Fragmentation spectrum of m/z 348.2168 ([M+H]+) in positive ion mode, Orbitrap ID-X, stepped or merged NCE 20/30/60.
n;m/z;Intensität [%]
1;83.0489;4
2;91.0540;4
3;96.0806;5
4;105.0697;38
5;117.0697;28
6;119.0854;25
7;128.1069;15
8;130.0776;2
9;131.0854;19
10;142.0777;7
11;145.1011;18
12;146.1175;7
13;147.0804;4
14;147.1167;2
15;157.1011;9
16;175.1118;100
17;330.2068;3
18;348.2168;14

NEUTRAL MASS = 347.2097
FORMULA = C20H29NO4
SMILES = COCC1(O)CCN(C(=O)C2(c3ccc(C)cc3)CCOCC2)CC1
